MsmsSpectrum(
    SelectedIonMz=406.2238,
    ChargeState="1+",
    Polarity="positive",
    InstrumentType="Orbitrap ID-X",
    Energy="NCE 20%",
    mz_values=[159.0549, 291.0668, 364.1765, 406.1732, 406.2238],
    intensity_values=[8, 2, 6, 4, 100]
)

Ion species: [M+H]+
Interpreted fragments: 364.1765 C20H22N5O2+; 159.0549 C9H7N2O+
Annotation, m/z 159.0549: C9H7N2O+
What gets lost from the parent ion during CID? C3H6 (propene) to 364.1765
What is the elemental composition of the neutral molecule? C23H27N5O2
Calc. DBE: 13
Based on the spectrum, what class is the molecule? N-acylpiperidines
Structure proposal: c1nn(C(C)C)c2c1CC1(CCN(C(=O)c3ccc4nc(C)[nH]c4c3)CC1)CC2=O
